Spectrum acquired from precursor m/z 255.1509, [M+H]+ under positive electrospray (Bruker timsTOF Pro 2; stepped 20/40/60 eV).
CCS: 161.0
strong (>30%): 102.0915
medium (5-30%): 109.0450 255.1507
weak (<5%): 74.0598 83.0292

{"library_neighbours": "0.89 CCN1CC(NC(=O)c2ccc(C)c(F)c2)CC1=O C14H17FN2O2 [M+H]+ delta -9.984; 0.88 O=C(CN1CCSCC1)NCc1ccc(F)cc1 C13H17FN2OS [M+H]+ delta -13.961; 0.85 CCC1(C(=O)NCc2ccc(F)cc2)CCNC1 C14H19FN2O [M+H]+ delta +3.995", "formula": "C13H19FN2O2", "fragments": "109.0450 C7H6F+, 102.0915 C5H12NO+", "smiles": "CCN(CCO)CC(=O)NCc1ccc(F)cc1"}
